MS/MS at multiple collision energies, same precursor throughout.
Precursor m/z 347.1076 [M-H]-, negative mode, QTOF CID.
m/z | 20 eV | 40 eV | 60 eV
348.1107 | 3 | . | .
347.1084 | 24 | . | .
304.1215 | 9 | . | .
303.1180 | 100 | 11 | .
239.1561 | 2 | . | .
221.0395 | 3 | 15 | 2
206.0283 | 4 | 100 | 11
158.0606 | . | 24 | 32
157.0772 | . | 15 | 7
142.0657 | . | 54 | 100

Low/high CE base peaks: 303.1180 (C16H19N2O2S-) / 142.0657 (C10H8N-).
Main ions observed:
303.1180 C16H19N2O2S-; 221.0395 C10H9N2O2S-; 206.0283 C10H8NO2S-; 142.0657 C10H8N-
Chemical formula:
C17H20N2O4S
What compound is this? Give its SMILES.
c12nc(C)ccc1cccc2S(=O)(=O)N1CCC(C(=O)O)C1CC
